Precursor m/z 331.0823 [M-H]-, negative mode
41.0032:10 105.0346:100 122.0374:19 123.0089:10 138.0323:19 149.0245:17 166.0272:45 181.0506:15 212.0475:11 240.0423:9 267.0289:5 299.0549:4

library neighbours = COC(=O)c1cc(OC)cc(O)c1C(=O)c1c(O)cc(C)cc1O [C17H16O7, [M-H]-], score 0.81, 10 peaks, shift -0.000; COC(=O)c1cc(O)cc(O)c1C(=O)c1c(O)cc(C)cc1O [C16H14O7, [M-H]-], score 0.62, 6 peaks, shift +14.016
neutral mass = 332.0896
formula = C17H16O7
precursor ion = C17H15O7-
fragments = 212.0475 C13H8O3-; 181.0506 C9H9O4-; 166.0272 C8H6O4-; 149.0245 C8H5O3-; 138.0323 C7H6O3-; 122.0374 C7H6O2-; 105.0346 C7H5O-; 41.0032 C2HO-
rdbe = 10
np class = Polyketides; Aromatic polyketides; Benzophenones
smiles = COC(=O)c1cc(O)cc(OC)c1C(=O)c1c(O)cc(C)cc1O
name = Sulochrin
main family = Trichocomaceae
instrument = Orbitrap ID-X
collision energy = NCE 60
